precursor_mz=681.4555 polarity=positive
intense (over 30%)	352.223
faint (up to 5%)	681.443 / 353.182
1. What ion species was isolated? [2M+Na]+
2. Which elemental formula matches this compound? C17H27N7
3. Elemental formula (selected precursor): C34H54N14Na+
4. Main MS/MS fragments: 352.223 C17H27N7Na+
5. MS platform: Bruker timsTOF Pro 2
6. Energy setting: 20 eV
7. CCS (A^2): 252.4
